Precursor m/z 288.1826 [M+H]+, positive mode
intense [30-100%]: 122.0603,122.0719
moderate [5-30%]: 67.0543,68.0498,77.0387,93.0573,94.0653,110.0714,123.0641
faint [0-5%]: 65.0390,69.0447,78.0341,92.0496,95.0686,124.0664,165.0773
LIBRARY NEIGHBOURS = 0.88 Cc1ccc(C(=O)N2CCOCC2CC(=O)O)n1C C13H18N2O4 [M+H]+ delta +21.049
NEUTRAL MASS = 287.1746
CANDIDATE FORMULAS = C15H21N5O (+2.5 ppm), C13H26N3O2P (-3.3 ppm), C10H21F4N5 (+7.0 ppm), C14H25NO5 (+7.1 ppm); 10 CHNOPSFCl formulas within 10 ppm
FORMULA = C15H21N5O
FRAGMENTS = 122.0719 C6H8N3+, 122.0603 C7H8NO+, 110.0714 C5H8N3+, 94.0653 C6H8N+, 77.0387 C6H5+
SMILES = Cc1ccc(C(=O)NCc2nnc(C3CCC3)n2C)n1C
INSTRUMENT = Bruker timsTOF Pro 2
COLLISION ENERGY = 60 eV
CCS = 173.9
